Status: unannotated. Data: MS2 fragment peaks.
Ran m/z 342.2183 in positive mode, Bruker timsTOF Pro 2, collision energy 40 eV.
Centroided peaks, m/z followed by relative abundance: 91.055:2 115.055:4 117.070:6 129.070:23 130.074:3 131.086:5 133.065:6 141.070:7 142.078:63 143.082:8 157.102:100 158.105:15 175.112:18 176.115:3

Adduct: [M+H]+
Neutral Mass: 341.2103
Formula: C20H27N3O2
Rdbe: 9
Groups: amide, benzene ring, pyrazole
Smiles: CCC(C)(C)c1ccccc1C(=O)NC1CCOC1c1cnn(C)c1
